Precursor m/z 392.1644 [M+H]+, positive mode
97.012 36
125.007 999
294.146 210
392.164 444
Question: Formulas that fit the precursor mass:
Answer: C13H24F3N3O7 (+1.2 ppm), C19H25N3O4S (+1.4 ppm), C22H24F3NS (-2.6 ppm), C16H23F2N3O6 (+4.2 ppm); 106 CHNOPSFCl formulas within 10 ppm
Question: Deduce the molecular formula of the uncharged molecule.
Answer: C19H25N3O4S
Question: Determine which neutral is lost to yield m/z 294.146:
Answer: C5H6S
Question: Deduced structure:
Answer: CCC(=O)N1CC2OC(=O)N(C3CCN(C(=O)c4ccc(C)s4)CC3)C2C1
Question: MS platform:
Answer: Bruker timsTOF Pro 2
Question: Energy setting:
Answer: 20/40/60 eV combined
Question: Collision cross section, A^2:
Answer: 181.0
